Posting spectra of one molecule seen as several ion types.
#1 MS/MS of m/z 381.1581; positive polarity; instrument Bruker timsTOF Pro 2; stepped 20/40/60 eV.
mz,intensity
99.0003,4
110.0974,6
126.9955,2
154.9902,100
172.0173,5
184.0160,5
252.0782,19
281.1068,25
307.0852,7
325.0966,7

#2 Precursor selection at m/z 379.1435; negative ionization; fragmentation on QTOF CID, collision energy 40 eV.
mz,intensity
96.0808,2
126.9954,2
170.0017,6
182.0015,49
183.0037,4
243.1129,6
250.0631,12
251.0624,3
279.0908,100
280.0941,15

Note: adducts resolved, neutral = 380.1508 from 381.1581 as [M+H]+; 380.1508 from 379.1435 as [M-H]-.
1. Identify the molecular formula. C19H25ClN2O4
2. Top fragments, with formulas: from the [M-H]- precursor, 279.0908 C14H16ClN2O2-, 250.0631 C13H13ClNO2-, 243.1129 C14H15N2O2-, 182.0015 C8H5ClNO2-, 170.0017 C7H5ClNO2-
3. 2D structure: CC(C)(C)OC(=O)N1CCC2(CC1)CCN2C(=O)c1ccc(O)c(Cl)c1
